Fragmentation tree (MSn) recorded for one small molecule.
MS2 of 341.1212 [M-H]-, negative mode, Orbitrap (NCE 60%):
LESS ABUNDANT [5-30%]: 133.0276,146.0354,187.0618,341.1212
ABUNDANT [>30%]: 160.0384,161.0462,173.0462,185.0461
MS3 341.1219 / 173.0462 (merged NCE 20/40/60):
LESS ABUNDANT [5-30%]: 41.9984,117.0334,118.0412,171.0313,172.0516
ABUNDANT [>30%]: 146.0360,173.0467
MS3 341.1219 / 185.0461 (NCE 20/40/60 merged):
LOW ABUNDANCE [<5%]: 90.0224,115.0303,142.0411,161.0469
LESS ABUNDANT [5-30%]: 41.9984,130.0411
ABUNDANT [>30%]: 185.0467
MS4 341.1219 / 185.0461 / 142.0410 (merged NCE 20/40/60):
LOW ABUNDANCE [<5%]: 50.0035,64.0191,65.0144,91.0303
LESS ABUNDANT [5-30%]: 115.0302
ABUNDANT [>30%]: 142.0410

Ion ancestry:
C18H15F2N4O-, minus C10H10F2 gives C8H5N4O-
C18H15F2N4O-, minus C9H10F2 gives C9H5N4O-, minus CHNO gives C8H4N3-
Q: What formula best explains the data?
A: C18H16F2N4O
Q: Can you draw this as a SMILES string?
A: C1CN(c2nccc3c(=O)[nH]cnc23)CCC1c1ccc(F)c(F)c1
